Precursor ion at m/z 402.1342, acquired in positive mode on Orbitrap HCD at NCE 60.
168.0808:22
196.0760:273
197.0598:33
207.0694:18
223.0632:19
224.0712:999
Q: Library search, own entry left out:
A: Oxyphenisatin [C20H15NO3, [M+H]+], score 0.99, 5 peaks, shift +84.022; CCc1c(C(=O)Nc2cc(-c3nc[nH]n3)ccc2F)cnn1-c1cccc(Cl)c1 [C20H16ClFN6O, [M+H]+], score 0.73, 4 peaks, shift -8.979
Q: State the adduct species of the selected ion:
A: [M+H]+
Q: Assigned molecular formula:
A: C24H19NO5
Q: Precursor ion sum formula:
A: C24H20NO5+
Q: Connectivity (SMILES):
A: CC(=O)Oc1ccc(C2(c3ccc(OC(C)=O)cc3)C(=O)Nc3ccccc32)cc1
Q: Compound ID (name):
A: Oxyphenisatin acetate
